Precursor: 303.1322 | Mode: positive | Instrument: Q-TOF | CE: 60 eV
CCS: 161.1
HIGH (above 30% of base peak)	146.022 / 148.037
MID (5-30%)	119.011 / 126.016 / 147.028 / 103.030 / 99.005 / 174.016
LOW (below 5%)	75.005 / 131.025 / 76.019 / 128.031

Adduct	[M+H]+
Formula	C14H17F3N2O2
Groups	amide, pyridine, morpholine, trifluoromethyl
Name	2,2,6-trimethyl-4-[3-(trifluoromethyl)pyridine-4-carbonyl]morpholine
Smiles	CC1CN(C(=O)c2ccncc2C(F)(F)F)CC(C)(C)O1
